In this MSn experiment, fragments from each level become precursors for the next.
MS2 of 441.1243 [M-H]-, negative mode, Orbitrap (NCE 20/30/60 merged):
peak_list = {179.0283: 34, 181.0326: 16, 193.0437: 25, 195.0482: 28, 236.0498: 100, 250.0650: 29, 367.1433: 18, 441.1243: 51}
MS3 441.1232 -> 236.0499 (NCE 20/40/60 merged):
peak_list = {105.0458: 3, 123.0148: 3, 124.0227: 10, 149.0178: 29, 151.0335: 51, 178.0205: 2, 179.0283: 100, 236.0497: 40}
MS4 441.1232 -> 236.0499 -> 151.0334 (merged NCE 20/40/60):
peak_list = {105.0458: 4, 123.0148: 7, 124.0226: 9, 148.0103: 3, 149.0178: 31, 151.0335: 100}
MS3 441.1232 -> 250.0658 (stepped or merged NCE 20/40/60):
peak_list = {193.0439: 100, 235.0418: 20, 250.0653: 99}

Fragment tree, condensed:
C21H21N4O5S- -(C11H11NO3)-> C10H10N3O2S-
C21H21N4O5S- -(C10H9NO3)-> C11H12N3O2S-
- Neutral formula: C21H22N4O5S
- Can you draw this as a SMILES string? CCOC(=O)c1ccc(NC(=O)CSc2c(C)cnc3c2c(=O)n(C)c(=O)n3C)cc1
